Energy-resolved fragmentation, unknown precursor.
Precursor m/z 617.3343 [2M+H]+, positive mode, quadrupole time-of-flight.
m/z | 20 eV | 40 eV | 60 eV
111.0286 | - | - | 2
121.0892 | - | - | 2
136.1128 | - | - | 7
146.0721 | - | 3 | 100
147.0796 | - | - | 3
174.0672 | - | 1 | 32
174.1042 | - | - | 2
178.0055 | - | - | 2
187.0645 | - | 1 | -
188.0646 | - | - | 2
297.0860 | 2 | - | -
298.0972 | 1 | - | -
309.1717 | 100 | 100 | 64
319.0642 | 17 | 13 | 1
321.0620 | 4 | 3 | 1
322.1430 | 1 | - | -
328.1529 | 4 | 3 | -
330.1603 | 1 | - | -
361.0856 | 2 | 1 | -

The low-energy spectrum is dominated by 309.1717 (C18H21N4O+), the high-energy spectrum by 146.0721 (C8H8N3+).
Q: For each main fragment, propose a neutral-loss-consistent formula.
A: 309.1717 C18H21N4O+, 174.0672 C9H8N3O+, 146.0721 C8H8N3+
Q: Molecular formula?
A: C18H20N4O
Q: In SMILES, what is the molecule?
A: Cc1cc(C)c(NC(=O)CN(C)c2ccc(C#N)nc2)c(C)c1
